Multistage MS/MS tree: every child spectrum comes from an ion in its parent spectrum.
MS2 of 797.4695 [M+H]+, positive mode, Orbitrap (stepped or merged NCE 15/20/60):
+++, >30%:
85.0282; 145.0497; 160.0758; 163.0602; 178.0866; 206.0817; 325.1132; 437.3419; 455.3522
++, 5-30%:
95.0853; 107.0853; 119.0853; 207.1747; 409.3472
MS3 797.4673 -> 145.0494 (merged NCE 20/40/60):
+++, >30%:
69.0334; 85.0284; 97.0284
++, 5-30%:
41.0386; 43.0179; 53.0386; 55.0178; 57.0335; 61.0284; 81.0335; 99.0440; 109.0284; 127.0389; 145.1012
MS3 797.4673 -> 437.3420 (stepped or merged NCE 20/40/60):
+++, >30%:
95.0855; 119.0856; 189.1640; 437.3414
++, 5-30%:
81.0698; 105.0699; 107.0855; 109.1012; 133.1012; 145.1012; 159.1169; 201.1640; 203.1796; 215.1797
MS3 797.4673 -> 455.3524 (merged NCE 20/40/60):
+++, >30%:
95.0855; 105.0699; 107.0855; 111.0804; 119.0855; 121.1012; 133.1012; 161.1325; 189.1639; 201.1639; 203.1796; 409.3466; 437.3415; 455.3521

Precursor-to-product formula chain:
C42H69O14+ -(C36H60O10)-> C6H9O4+
C42H69O14+ -(C12H24O12)-> C30H45O2+
C42H69O14+ -(C12H22O11)-> C30H47O3+
1. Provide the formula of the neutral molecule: C42H68O14
2. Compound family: Lipids and lipid-like molecules > Prenol lipids > Terpene glycosides
3. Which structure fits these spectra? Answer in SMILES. CC12CCC3C(C)(CO)C(OC4OC(CO)C(O)C(O)C4OC4OC(CO)C(O)C(O)C4O)CCC3(C)C1CC=C1C3CC(C)(C)CCC3(C(=O)O)CCC12C
4. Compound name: (3beta,5xi,9xi)-3-{[2-O-(beta-D-Glucopyranosyl)-beta-D-glucopyranosyl]oxy}-23-hydroxyolean-12-en-28-oic acid
